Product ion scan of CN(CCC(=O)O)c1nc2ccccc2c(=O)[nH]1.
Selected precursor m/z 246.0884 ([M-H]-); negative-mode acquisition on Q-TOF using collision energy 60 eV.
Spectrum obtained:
174.0670:478[C9H8N3O-] 172.0535:126[C9H6N3O-] 170.0347:132 145.0409:176[C8H5N2O-] 118.0305:48 117.0448:999[C7H5N2-] 116.0388:70[C7H4N2-] 92.0515:96
